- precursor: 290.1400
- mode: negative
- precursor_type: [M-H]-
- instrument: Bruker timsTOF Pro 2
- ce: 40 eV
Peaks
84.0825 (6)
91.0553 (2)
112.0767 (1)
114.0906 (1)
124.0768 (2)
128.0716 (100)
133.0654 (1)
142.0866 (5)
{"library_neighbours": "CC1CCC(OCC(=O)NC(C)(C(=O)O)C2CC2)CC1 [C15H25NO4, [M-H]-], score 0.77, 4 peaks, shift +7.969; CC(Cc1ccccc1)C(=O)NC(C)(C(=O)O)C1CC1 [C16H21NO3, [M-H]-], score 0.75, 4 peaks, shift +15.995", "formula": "C16H21NO4", "fragments": "142.0866 C7H12NO2-; 128.0716 C6H10NO2-; 84.0825 C5H10N-", "name": "1-[2-(2-phenylethoxy)acetyl]piperidine-2-carboxylic acid", "smiles": "O=C(O)C1CCCCN1C(=O)COCCc1ccccc1"}
